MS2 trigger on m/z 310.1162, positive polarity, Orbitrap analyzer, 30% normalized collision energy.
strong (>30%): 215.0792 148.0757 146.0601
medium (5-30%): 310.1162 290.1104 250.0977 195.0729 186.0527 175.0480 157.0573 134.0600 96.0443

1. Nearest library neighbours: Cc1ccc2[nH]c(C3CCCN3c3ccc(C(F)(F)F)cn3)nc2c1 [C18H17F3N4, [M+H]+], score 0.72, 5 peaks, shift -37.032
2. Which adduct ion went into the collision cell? [M+H]+
3. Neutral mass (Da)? 309.1089
4. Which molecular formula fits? C15H14F3N3O
5. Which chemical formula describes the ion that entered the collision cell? C15H15F3N3O+
6. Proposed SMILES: FC(F)(F)c1cccnc1N1CC(COc2cccnc2)C1
